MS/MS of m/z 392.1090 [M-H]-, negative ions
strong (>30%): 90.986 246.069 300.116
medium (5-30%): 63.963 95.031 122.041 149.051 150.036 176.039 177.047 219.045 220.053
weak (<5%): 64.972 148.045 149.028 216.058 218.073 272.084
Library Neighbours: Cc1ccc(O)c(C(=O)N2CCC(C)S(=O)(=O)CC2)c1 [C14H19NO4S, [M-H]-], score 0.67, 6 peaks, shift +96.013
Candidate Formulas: C18H20FN3O4S (+1.1 ppm), C12H26Cl2FN5O2S (-1.4 ppm), C16H23ClF2N3O2P (-5.5 ppm), C18H17F2N3O5 (+6.7 ppm); 144 CHNOPSFCl formulas within 10 ppm
Formula: C18H20FN3O4S
Smiles: O=C(c1nn(-c2ccc(F)cc2)cc1O)N1CCC2(CCC2)S(=O)(=O)CC1
Instrument: Bruker timsTOF Pro 2
Collision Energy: 40 eV
Ccs: 191.6
